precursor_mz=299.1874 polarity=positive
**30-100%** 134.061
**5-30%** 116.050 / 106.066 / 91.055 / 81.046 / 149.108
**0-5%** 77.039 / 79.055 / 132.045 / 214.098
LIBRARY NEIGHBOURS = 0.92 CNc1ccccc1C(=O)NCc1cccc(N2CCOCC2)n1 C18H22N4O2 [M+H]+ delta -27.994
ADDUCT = [M+H]+
NEUTRAL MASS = 298.1794
CANDIDATE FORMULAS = C17H22N4O (+2.6 ppm), C14H28F2O2S (+7.8 ppm), C14H26N4OS (-8.7 ppm); 17 CHNOPSFCl formulas within 10 ppm
FORMULA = C17H22N4O
DIAGNOSTIC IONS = 77.039 = phenyl
GROUPS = amide; aniline nitrogen; benzene ring; pyrazole
SMILES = CNc1ccccc1C(=O)NCc1ccn(C2CCCC2)n1
NAME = N-[(1-cyclopentyl-1H-pyrazol-3-yl)methyl]-2-(methylamino)benzamide
INSTRUMENT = Bruker timsTOF Pro 2
COLLISION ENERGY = 40 eV
CCS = 174.0
